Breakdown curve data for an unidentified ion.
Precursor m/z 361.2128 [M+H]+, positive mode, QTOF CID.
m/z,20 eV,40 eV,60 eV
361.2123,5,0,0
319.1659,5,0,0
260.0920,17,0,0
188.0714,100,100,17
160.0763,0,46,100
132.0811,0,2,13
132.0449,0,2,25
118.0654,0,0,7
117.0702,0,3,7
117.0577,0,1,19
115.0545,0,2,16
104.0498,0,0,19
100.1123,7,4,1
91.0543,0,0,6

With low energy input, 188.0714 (C11H10NO2+) is the prominent product ion; with high energy input, 160.0763 (C10H10NO+) is.
{"fragments": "260.0920 C14H14NO4+, 188.0714 C11H10NO2+, 160.0763 C10H10NO+, 132.0811 C9H10N+, 132.0449 C8H6NO+, 117.0577 C8H7N+, 115.0545 C9H7+, 104.0498 C7H6N+", "formula": "C20H28N2O4", "smiles": "CC(OC(=O)c1cccc(N2CCCC2=O)c1)C(=O)N(C(C)C)C(C)C"}
